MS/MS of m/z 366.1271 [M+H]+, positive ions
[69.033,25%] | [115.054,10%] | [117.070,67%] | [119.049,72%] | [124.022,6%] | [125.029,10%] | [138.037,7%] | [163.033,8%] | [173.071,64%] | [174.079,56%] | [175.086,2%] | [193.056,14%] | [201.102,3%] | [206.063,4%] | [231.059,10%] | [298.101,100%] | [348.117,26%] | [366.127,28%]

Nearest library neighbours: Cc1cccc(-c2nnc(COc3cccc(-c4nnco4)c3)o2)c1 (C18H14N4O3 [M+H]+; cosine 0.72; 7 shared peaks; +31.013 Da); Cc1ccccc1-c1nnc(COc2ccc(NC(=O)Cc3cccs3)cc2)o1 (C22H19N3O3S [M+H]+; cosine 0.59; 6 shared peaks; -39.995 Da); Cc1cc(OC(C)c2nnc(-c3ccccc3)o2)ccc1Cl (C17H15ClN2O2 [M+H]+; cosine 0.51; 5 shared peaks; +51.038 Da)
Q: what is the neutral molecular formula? C20H19N3O2S
Main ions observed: 348.117 C20H18N3OS+, 298.101 C16H16N3OS+, 174.079 C10H10N2O+, 173.071 C10H9N2O+, 69.033 C4H5O+
What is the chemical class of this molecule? Anilides
Putative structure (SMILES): Cc1ccccc1-c1nnc(CSc2ccc(NC(=O)C3CC3)cc2)o1
Name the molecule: N-[4-({[5-(2-METHYLPHENYL)-1,3,4-OXADIAZOL-2-YL]METHYL}SULFANYL)PHENYL]CYCLOPROPANECARBOXAMIDE
MS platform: Orbitrap ID-X
Which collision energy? 30% (normalized)
